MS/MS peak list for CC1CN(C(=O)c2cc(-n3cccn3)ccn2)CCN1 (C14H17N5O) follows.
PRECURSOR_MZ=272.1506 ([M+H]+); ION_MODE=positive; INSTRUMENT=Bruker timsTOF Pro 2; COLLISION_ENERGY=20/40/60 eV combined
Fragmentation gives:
mz|Intensity|Ion
69.045|8|C3H5N2+
76.018|24|C5H2N+
90.034|4|C6H4N+
117.046|9|C7H5N2+
144.056|100|C8H6N3+
171.067|42|C9H7N4+
172.051|7|C9H6N3O+
215.093|85|C11H11N4O+
229.109|27|C12H13N4O+
254.140|19|C14H16N5+
272.151|45|C14H18N5O+
